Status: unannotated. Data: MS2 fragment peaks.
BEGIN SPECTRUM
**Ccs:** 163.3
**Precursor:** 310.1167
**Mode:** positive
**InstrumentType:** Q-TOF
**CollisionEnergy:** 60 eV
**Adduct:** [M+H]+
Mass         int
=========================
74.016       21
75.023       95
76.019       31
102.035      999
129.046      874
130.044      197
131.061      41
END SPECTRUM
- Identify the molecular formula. C15H14F3N3O
- Structure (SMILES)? O=C(c1cnc2ccccc2n1)N1CCCC(C(F)(F)F)C1
- Compound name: 2-[3-(trifluoromethyl)piperidine-1-carbonyl]quinoxaline
